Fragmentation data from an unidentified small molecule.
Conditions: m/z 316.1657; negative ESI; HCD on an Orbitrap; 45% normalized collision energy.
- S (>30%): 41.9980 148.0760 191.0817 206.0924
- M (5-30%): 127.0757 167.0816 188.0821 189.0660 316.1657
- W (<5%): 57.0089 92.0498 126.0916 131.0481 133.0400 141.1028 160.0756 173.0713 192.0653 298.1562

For [M-H]- the neutral molecule weighs 316.1657 + 1.0073 = 317.1730.
There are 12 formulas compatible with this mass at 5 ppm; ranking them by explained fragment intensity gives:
C17H23N3O3 -3.0 ppm, 99%
C11H24N7O2P +0.2 ppm, 93%
C10H20FN9O2 +1.8 ppm, 93%
C8H25FN7O3P -3.4 ppm, 92%
Record: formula C17H23N3O3; mass accuracy -3.0 ppm; RDBE 8; chosen by fragment support.
Can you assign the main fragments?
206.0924 C10H12N3O2-, loss of C7H10O
191.0817 C10H11N2O2-, loss of C7H11NO
189.0660 C10H9N2O2-, loss of C7H13NO
188.0821 C10H10N3O-, loss of C7H12O2
167.0816 C8H11N2O2-, loss of C9H11NO
148.0760 C9H10NO-, loss of C8H12N2O2
41.9980 CNO-, loss of C16H22N2O2; cyanate
Give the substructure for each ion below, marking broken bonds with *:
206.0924 *NNC(=O)c1ccc(NC(=O)CC)cc1
191.0817 *NC(=O)c1ccc(NC(=O)CC)cc1
189.0660 *NC(=O)c1ccc(NC(=O)CC)cc1
167.0816 *C(=O)NNC(=O)C1CCCCC1
Confirmed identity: N-(4-{[2-(cyclohexylcarbonyl)hydrazino]carbonyl}phenyl)propanamide, C17H23N3O3, C(=O)(NNC(=O)C1CCCCC1)c1ccc(NC(=O)CC)cc1
